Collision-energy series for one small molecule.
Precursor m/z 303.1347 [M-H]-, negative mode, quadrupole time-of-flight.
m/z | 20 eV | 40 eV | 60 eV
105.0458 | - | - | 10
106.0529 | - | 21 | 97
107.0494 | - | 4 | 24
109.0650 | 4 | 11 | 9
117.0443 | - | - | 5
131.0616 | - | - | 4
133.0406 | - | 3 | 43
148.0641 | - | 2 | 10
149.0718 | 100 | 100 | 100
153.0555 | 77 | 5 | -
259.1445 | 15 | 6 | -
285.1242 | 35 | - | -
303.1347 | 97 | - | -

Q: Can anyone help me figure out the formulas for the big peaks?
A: 285.1242 C16H17N2O3-, 259.1445 C15H19N2O2-, 153.0555 C8H9O3-, 149.0718 C8H9N2O-, 133.0406 C7H5N2O-, 109.0650 C7H9O-, 107.0494 C7H7O-
Q: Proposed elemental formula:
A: C16H20N2O4
Q: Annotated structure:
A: C(=O)(O)C1(CC(=O)Nc2ccc(NC(C)=O)cc2)CCCC1
